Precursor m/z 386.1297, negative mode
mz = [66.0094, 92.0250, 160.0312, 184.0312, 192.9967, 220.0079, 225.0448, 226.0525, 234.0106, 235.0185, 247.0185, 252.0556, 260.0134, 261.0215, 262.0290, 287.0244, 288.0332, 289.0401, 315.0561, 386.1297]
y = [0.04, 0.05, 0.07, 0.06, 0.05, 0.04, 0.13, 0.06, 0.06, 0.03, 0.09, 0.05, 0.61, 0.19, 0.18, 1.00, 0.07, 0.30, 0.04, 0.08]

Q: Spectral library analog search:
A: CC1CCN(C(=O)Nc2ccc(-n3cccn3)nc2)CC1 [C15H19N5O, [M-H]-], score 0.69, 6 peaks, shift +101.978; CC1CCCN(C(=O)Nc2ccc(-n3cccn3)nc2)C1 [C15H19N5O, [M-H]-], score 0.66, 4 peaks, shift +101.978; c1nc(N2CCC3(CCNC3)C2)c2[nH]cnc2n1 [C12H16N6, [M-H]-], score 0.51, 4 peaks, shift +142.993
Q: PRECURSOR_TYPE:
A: [M-H]-
Q: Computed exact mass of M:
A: 387.1374
Q: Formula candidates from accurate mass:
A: C18H19ClFN7 (-1.2 ppm), C16H28Cl2FNO4 (-2.5 ppm), C21H17F4N3 (+2.9 ppm), C15H20ClF2N7O (-4.2 ppm), C12H24Cl2FN7O2 (+4.4 ppm); 54 CHNOPSFCl formulas within 5 ppm
Q: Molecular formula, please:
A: C18H19ClFN7
Q: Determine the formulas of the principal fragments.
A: 315.0561 C14H9ClFN6-, 289.0401 C12H7ClFN6-, 287.0244 C12H5ClFN6-
Q: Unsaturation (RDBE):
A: 12
Q: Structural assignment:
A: CN1CCC(Nc2ncc3ncnc(Nc4ccc(F)c(Cl)c4)c3n2)CC1
Q: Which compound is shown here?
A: Falnidamol
Q: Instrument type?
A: Orbitrap ID-X
Q: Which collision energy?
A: 60% (normalized)
